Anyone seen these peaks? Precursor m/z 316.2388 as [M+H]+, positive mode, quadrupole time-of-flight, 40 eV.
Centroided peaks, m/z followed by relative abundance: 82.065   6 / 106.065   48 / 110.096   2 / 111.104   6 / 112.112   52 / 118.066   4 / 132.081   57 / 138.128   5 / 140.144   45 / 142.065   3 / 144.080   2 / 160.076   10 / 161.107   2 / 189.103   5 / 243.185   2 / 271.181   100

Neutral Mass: 315.2311
Precursor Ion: C19H30N3O+
Fragments: 271.181 C17H23N2O+, 160.076 C10H10NO+, 140.144 C9H18N+, 132.081 C9H10N+, 112.112 C7H14N+, 111.104 C7H13N+, 106.065 C7H8N+, 82.065 C5H8N+
Neutral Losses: C2H7N (dimethylamine or ethylamine) to 271.181
Formula: C19H29N3O
Rdbe: 7
Groups: lactam; tertiary amine; benzene ring; piperidine
Smiles: CN(C)CCC1CCN(C2CCc3ccccc3NC2=O)CC1
